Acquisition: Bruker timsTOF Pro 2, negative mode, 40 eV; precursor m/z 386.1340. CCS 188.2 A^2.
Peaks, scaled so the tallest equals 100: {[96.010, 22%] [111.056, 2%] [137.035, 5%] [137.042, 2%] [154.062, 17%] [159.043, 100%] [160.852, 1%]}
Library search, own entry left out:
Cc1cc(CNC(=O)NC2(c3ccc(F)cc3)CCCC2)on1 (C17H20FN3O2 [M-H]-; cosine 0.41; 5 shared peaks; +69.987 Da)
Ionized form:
[M+HCOO]-
Possible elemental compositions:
C16H18F3N3O2 (+2.0 ppm), C15H29Cl2NOS (+3.2 ppm), C19H17F2N3O (+5.4 ppm), C13H27NO5S2 (+8.0 ppm); 57 CHNOPSFCl formulas within 10 ppm
Q: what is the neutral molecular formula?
C16H18F3N3O2
Exercise: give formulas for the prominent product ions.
159.043 C8H6F3-; 154.062 C6H8N3O2-; 137.035 C6H5N2O2-
Groups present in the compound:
urea; benzene ring; trifluoromethyl
Connectivity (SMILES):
Cc1cc(CNC(=O)NC(C)Cc2ccc(C(F)(F)F)cc2)on1
